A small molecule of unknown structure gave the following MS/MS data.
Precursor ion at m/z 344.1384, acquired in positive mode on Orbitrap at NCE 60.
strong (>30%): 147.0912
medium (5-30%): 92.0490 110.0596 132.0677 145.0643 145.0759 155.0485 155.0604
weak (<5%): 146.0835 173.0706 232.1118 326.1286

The [M+H]+ assignment implies a neutral mass of 344.1384 - 1.0073 = 343.1311 Da.
My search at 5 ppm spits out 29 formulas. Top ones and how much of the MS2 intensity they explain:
C16H17F4N3O +1.0 ppm, 98%
C11H15F2N9O2 -1.6 ppm, 100%
C14H14FN9O +1.7 ppm, 98%
C21H17N3O2 -2.8 ppm, 100%
C12H19FN7O2P -3.1 ppm, 100%
Rather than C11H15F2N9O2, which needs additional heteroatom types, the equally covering C21H17N3O2 is selected (-2.8 ppm, RDBE 15).
Top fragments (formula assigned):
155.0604 C10H7N2+, loss of C11H11NO2
155.0485 C11H7O+, loss of C10H11N3O
147.0912 C9H11N2+, loss of C12H7NO2
146.0835 C9H10N2+, loss of C12H8NO2
145.0759 C9H9N2+, loss of C12H9NO2
132.0677 C8H8N2+, loss of C13H10NO2
Substructures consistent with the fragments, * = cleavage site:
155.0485 *C(=O)c1ccc2ccccc2c1
The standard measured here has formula C21H17N3O2 and structure Cc1nc2cccc(C)n2c(=O)c1NC(=O)c1ccc2ccccc2c1.
